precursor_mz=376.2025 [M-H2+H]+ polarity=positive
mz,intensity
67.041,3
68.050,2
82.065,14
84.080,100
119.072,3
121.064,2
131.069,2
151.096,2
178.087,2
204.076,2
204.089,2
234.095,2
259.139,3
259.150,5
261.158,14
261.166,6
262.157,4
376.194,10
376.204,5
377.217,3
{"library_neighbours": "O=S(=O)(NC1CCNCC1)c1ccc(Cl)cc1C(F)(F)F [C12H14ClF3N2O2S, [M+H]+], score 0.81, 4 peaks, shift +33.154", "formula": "C23H27N3O2", "smiles": "COc1ccc(C(CNC(=O)C2CCCN2C)c2c[nH]c3ccccc23)cc1", "instrument": "Bruker timsTOF Pro 2", "collision_energy": "stepped 20/40/60 eV", "ccs": "195.0"}
